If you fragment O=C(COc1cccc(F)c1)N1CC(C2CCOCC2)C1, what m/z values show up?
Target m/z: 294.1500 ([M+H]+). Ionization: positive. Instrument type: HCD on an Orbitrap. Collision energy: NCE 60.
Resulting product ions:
m/z (Th)	Int.	Ion
42.034	95	C2H4N+
43.018	29	C2H3O+
43.041	46	C2H5N+
55.054	58	C4H7+
56.049	74	C3H6N+
57.057	24	C3H7N+
58.065	26	C3H8N+
67.054	68	C5H7+
79.054	65	C6H7+
81.069	51	C6H9+
83.049	27	C5H7O+
91.054	38	C7H7+
95.049	36	C6H7O+
97.044	100	C6H6F+
109.064	21	C7H9O+
112.075	31	C6H10NO+
113.039	90	C6H6FO+
125.039	88	C7H6FO+
126.091	24	C7H12NO+
